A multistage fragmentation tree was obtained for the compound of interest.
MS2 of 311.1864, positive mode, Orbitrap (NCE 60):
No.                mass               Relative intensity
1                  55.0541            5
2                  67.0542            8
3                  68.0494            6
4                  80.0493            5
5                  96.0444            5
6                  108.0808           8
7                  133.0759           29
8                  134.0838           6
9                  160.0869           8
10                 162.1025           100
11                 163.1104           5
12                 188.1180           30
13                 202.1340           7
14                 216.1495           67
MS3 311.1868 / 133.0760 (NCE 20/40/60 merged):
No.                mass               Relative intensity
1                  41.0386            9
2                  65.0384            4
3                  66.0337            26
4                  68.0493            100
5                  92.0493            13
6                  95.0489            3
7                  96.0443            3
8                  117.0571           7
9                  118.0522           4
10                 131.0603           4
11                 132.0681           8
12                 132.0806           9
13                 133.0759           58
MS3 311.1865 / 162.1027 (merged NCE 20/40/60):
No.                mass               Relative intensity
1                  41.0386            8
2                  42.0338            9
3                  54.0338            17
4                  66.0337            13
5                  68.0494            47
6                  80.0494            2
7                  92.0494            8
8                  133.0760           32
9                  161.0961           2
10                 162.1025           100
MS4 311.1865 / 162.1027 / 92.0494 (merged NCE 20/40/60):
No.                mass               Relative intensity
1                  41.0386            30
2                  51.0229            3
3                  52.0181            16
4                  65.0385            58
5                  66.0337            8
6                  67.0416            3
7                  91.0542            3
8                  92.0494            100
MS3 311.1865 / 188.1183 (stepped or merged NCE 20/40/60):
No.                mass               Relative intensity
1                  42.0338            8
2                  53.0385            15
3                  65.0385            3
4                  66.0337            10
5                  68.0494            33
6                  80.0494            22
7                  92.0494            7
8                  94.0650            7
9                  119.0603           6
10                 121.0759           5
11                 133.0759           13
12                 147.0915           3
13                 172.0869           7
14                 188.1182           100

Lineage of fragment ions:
C18H23N4O+, minus C10H14N2O gives C8H9N2+
C18H23N4O+, minus C9H11NO gives C9H12N3+, minus C3H6N2 gives C6H6N+
C18H23N4O+, minus C7H9NO gives C11H14N3+
Adduct	[M+H]+
Formula	C18H22N4O
Smiles	Cc1cc(N2CCC(COc3ccccn3)C2)nc(C2CC2)n1
